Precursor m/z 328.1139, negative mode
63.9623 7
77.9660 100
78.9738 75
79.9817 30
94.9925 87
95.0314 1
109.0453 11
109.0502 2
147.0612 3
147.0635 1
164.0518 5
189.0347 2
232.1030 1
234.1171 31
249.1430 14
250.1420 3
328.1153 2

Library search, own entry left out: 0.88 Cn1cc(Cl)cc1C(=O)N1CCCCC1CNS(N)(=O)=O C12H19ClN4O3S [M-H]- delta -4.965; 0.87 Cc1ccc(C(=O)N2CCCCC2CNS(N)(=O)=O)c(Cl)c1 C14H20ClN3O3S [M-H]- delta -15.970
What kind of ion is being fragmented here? [M-H]-
Give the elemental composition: C14H20FN3O3S
Annotate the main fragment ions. 249.1430 C14H18FN2O-; 234.1171 C13H15FN2O-; 109.0453 C7H6F-; 94.9925 H3N2O2S-; 79.9817 H2NO2S-; 78.9738 HNO2S-; 77.9660 NO2S-; 63.9623 O2S-
Key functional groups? amide, sulfonamide, benzene ring, piperidine, aryl fluoride
SMILES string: C1(C(=O)N(C)Cc2cccc(F)c2)CCN(S(N)(=O)=O)CC1
Instrument: Bruker timsTOF Pro 2
Collision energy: 40 eV
CCS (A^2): 180.5
